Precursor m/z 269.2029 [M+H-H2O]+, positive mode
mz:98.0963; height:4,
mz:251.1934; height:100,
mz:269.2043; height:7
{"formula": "C13H27BN2O4", "precursor_ion": "C13H26BN2O3+", "neutral_losses": "H2O (water) to 251.1934", "name": "Arginase inhibitor 1", "smiles": "NC(CCCCB(O)O)(CCN1CCCCC1)C(=O)O", "instrument": "Orbitrap ID-X", "collision_energy": "20% (normalized)"}
